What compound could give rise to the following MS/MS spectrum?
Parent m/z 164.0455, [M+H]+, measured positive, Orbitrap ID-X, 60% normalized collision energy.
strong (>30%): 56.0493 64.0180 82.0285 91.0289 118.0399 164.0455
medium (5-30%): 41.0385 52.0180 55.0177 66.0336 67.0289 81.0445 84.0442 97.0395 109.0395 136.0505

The [M+H]+ assignment implies a neutral mass of 164.0455 - 1.0073 = 163.0382 Da.
Within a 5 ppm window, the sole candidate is C7H5N3O2 (error +0.3 ppm, RDBE 7).
Assigned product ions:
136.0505 C6H6N3O+, loss of carbon monoxide (CO)
118.0399 C6H4N3+, loss of formic acid (or H2O + CO) (CH2O2)
Hence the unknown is O=C(O)c1cn2cccnc2n1, corresponding to C7H5N3O2.
